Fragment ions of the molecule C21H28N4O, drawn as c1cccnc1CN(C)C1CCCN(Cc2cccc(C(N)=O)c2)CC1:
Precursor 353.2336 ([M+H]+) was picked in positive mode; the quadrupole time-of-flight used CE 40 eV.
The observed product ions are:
above 30% of base peak	134.061 [C8H8NO+] 231.150 [C14H19N2O+]
5-30%	96.081 [C6H10N+] 177.103 [C10H13N2O+]
below 5%	106.065 [C7H8N+] 203.118 [C12H15N2O+] 214.123 [C14H16NO+]
CCS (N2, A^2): 178.5
